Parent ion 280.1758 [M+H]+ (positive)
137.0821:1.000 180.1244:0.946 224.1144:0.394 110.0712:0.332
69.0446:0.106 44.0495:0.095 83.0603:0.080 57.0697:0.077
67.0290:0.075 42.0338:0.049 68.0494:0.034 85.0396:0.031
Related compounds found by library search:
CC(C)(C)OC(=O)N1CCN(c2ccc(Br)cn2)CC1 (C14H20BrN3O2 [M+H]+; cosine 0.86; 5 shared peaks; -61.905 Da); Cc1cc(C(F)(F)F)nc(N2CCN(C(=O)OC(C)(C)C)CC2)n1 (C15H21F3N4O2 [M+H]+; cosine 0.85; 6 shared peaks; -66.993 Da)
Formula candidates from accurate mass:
C8H22ClN9 (-0.5 ppm), C12H25NO6 (+1.2 ppm), C13H29NOS2 (-1.9 ppm), C13H21N5O2 (-3.6 ppm)
What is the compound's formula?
C13H21N5O2
Annotated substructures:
carbamate, piperazine, pyrimidine
Structural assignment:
C1CN(C(=O)OC(C)(C)C)CCN1c1ncc(N)cn1
Any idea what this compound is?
tert-butyl 4-(5-aminopyrimidin-2-yl)piperazine-1-carboxylate
Which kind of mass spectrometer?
Orbitrap ID-X, MSn scans merged into one pseudo-MS2
Collision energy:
NCE 15/20/40/60 merged
